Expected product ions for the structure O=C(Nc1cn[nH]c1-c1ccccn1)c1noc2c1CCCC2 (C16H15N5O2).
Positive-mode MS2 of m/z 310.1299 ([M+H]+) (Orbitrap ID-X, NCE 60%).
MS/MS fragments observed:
    104.049; 13
    105.044; 12
    117.057; 22
    131.060; 56
    168.066; 6
    170.059; 5
    187.061; 100
    196.062; 4
